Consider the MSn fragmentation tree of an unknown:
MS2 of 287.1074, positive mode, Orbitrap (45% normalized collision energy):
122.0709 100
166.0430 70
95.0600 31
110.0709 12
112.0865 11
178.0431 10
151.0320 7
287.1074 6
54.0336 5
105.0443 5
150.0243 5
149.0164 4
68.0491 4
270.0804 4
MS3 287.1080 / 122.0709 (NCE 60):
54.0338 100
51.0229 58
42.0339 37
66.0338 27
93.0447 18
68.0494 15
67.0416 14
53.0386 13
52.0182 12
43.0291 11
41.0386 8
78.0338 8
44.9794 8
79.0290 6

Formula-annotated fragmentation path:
C13H15N6S+, minus C7H7N3S gives C6H8N3+
Identify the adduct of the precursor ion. [M+H]+. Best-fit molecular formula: C13H14N6S. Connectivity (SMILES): Cc1csc2ncnc(N3Cc4c(N)nn(C)c4C3)c12.
